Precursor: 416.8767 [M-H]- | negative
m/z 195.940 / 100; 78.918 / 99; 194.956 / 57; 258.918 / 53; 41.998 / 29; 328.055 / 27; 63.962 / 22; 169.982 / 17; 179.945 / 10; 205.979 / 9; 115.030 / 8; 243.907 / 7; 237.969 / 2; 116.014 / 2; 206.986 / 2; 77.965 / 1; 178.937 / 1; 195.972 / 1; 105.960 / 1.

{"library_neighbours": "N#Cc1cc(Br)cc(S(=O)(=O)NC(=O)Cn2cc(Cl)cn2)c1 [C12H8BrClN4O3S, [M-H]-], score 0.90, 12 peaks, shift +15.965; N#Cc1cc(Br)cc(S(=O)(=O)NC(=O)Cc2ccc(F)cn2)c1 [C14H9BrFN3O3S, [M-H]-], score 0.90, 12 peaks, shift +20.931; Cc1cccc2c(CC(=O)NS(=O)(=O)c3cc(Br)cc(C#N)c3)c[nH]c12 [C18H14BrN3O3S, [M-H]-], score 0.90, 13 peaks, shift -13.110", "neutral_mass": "417.8848", "formula": "C13H8BrClN2O3S2", "fragments": "258.918 C7H4BrN2O2S-; 179.945 C7H3BrN-; 78.918 Br-; 63.962 O2S-; 41.998 CNO-", "diagnostic_ions": "78.918 = bromide; 41.998 = cyanate", "groups": "amide; nitrile; sulfonamide; benzene ring; thiophene; aryl chloride; aryl bromide", "smiles": "N#Cc1cc(Br)cc(S(=O)(=O)NC(=O)Cc2ccc(Cl)s2)c1", "instrument": "Orbitrap ID-X", "collision_energy": "45% (normalized)"}
